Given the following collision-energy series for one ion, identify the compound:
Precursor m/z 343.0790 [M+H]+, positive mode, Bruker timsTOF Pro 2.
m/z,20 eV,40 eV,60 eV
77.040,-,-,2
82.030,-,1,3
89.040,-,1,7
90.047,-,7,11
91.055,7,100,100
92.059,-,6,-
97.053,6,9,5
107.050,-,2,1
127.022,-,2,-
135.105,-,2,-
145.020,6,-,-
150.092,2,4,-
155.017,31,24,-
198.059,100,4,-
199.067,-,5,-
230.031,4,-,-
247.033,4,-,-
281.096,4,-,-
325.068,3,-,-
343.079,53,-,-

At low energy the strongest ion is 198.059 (C9H12NO2S+), but at high energy 91.055 (C7H7+) outgrows it.
fragments	198.059 C9H12NO2S+, 155.017 C7H7O2S+, 91.055 C7H7+, 90.047 C7H6+
formula	C14H18N2O4S2
smiles	Cc1cc(CS(=O)Cc2cccc(S(=O)(=O)N(C)C)c2)no1
